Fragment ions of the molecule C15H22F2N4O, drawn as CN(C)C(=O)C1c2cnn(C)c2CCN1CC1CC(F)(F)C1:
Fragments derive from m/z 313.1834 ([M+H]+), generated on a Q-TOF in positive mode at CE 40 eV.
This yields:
85.0457 30
109.0767 43
134.0775 45
136.0875 155
152.1189 182
176.1189 170
240.1316 999
